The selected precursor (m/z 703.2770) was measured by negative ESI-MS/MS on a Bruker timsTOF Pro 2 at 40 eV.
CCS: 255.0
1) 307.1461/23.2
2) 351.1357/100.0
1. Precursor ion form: [2M-H]-
2. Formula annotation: C20H20N2O4
3. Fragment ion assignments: 351.1357 C20H19N2O4-; 307.1461 C19H19N2O2-
4. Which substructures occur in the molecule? carboxylic acid; amide; lactam; benzene ring
5. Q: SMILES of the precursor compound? O=C(O)c1cccc(C(=O)NCc2cccc(CN3CCCC3=O)c2)c1
